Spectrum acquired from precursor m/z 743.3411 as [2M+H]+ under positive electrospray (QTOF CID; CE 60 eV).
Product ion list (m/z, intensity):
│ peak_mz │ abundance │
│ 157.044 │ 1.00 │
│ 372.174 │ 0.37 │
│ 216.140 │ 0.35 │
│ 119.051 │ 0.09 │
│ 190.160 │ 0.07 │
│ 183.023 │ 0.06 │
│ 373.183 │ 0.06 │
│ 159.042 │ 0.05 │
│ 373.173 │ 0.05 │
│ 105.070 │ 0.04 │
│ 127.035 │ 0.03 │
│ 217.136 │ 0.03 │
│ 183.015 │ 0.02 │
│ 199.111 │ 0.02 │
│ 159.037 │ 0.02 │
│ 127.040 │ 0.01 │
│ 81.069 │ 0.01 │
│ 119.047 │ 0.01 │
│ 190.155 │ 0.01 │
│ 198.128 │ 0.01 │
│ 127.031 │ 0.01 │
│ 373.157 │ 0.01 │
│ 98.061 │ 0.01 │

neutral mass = 371.1667
formula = C20H25N3O2S
groups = urea, benzene ring, thiazole
smiles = Cc1cccc(C2CCCCCN2C(=O)Nc2nc3c(s2)COCC3)c1
